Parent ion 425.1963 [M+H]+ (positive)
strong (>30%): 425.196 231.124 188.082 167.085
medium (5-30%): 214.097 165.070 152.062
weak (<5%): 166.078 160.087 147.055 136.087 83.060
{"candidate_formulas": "C18H34ClN2O5P (-0.9 ppm), C26H24N4O2 (-2.1 ppm), C20H30Cl2N6 (-4.4 ppm), C18H30F6O2S (+4.6 ppm); 74 CHNOPSFCl formulas within 5 ppm", "formula": "C26H24N4O2", "smiles": "C1CN(c2ccc(-c3ccco3)nn2)CCN1C(=O)C(c1ccccc1)c1ccccc1", "instrument": "Orbitrap ID-X", "collision_energy": "merged NCE 20/45/60"}
